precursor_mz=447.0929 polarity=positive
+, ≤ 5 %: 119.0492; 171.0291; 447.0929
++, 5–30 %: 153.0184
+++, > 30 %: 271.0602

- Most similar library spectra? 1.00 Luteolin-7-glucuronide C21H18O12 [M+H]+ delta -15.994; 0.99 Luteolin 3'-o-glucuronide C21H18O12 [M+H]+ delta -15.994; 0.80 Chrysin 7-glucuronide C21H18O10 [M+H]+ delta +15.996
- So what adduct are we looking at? [M+H]+
- Formulas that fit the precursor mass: C19H24Cl2F4OS (-1.1 ppm), C21H18O11 (+1.6 ppm), C12H16Cl2F4N10 (-3.7 ppm), C11H15F4N8O5P (+3.8 ppm); 183 CHNOPSFCl formulas within 5 ppm
- Which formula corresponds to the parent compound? C21H18O11
- Characteristic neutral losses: C6H8O6 (an anhydro-hexuronic acid) to 271.0602
- Compound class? Flavonoid glycosides
- Biosynthetic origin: Shikimates and Phenylpropanoids; Flavonoids; Flavones
- Record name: apigenin-7-O-glucuronide
- Putative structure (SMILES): O=C(O)C1OC(Oc2cc(O)c3c(=O)cc(-c4ccc(O)cc4)oc3c2)C(O)C(O)C1O
- It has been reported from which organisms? Tanacetum parthenium, Scutellaria baicalensis and others
- Instrument: Orbitrap ID-X
- Collision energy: NCE 20/30/60 merged
